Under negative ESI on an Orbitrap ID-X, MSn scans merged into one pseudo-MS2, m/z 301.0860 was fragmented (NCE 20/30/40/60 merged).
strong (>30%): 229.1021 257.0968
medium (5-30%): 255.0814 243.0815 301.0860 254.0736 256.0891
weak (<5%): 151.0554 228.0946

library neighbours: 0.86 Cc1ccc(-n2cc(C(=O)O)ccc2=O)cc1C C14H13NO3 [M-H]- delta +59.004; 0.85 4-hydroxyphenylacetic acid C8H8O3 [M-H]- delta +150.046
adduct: [M-H]-
candidate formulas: C10H20F2N2O2S2 (-0.5 ppm), C10H12F2N6O3 (-2.0 ppm), C12H15F5O3 (-2.8 ppm), C20H14O3 (-3.4 ppm), C11H16FN4O3P (-3.7 ppm); 29 CHNOPSFCl formulas within 5 ppm
formula: C20H14O3
groups: carboxylic acid; ketone; benzene ring
smiles: O=C(O)c1ccccc1C(=O)c1ccc2c3c(cccc13)CC2
